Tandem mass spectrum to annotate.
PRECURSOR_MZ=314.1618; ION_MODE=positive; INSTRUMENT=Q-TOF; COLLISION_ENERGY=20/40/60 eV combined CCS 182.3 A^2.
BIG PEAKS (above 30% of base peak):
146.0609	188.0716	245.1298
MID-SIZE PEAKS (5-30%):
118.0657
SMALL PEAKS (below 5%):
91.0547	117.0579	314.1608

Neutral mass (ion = [M+H]+): 314.1618 - 1.0073 = 313.1545 Da.
Elemental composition C16H19N5O2 (+2.1 ppm, RDBE 10), picked from 28 formulas within 10 ppm.
Annotated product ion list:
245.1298 C14H17N2O2+, loss of C2H3N3
188.0716 C11H10NO2+, loss of C5H10N4
146.0609 C9H8NO+, loss of C7H12N4O
118.0657 C8H8N+, loss of C8H12N4O2
117.0579 C8H7N+, loss of C8H13N4O2
91.0547 C7H7+, loss of C9H13N5O2; benzyl/tropylium
Record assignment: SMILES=CC(=O)N1CCc2cc(C(=O)NCCCn3cncn3)ccc21; formula=C16H19N5O2
